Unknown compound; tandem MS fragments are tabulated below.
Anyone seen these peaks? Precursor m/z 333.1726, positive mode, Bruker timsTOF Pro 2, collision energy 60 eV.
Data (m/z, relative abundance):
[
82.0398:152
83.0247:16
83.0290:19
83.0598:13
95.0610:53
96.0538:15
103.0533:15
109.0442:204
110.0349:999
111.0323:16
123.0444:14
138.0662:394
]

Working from [M+H]+: M = 333.1726 - 1.0073 = 332.1653 Da.
Accurate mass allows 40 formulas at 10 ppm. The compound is C17H21FN4O2 (+1.4 ppm, 9 rings plus double bonds).
Fragments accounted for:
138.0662 C6H8N3O+, loss of C11H14FNO
110.0349 C4H4N3O+, loss of C13H18FNO
109.0442 C7H6F+, loss of C10H16N4O2; fluorobenzyl
82.0398 C3H4N3+, loss of C14H18FNO2
Observed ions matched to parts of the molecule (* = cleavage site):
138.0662 *C(=O)Nc1cnn(CC)c1
110.0349 *C(=O)Nc1cnn(*)c1
82.0398 *Nc1cnn(*)c1
Annotated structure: N-(1-ethyl-1H-pyrazol-4-yl)-N'-[2-(4-fluorophenyl)-2-methylpropyl]ethanediamide (C17H21FN4O2), CCn1cc(NC(=O)C(=O)NCC(C)(C)c2ccc(F)cc2)cn1
